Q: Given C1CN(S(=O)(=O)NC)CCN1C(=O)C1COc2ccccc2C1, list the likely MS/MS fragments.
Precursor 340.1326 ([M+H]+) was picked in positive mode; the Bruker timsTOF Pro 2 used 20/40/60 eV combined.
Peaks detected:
masses: [77.0391, 79.0547, 87.0923, 103.0547, 105.0704, 115.0546, 133.0653, 149.0386, 161.0601, 180.0804, 192.1025, 247.1446, 340.1330]
heights: [10, 12, 48, 11, 88, 3, 100, 5, 10, 26, 6, 27, 56]
Collision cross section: 174.3
